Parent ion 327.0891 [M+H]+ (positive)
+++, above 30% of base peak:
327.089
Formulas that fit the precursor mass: C18H15ClN2O2 (-1.2 ppm), C13H16Cl2N6 (+1.5 ppm), C12H16F2O8 (+1.5 ppm), C11H12ClFN8O (+3.6 ppm), C10H12FN8O2P (+4.1 ppm); 37 CHNOPSFCl formulas within 5 ppm. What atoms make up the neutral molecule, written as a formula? C18H15ClN2O2. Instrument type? Orbitrap ID-X. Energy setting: 20% (normalized).
